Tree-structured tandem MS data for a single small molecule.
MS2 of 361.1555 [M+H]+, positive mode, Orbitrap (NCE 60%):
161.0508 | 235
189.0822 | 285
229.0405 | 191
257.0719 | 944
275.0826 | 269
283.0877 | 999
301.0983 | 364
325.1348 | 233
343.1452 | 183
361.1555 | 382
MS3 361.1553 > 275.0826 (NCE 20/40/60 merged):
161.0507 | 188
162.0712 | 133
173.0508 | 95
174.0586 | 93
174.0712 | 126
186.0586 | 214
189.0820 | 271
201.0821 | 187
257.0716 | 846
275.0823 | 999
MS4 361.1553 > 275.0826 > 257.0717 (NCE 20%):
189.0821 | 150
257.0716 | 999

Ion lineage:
C19H22FN2O4+ -(C5H10O)-> C14H12FN2O3+ -(H2O)-> C14H10FN2O2+
Neutral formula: C19H21FN2O4
Based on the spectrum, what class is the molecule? Quinolines and derivatives / Quinoline carboxylic acids
Title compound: nadifloxacin
Inferred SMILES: CC1CCc2c(N3CCC(O)CC3)c(F)cc3c(=O)c(C(=O)O)cn1c23
